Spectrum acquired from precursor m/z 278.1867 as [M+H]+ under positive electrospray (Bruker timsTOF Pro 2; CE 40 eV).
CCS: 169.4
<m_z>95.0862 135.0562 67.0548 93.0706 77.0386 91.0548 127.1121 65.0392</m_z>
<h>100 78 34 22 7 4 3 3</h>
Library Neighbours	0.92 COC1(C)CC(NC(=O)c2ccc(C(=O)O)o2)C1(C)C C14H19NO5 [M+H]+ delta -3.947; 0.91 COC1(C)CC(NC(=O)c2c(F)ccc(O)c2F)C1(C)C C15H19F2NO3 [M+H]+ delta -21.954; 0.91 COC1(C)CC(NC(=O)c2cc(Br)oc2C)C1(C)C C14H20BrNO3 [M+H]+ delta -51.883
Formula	C15H23N3O2
Fragments	135.0562 C7H7N2O+, 95.0862 C7H11+, 67.0548 C5H7+
Smiles	COC1(C)CC(NC(=O)c2n[nH]c3c2CCC3)C1(C)C
